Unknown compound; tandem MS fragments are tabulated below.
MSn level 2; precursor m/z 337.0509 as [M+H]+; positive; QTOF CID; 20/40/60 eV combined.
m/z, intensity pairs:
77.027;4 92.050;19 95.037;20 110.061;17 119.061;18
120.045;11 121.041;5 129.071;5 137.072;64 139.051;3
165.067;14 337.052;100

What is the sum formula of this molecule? C16H14Cl2N2O2
Canonical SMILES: O=C(NC1CC(c2ccc(Cl)c(Cl)c2)C1)c1cc[nH]c(=O)c1
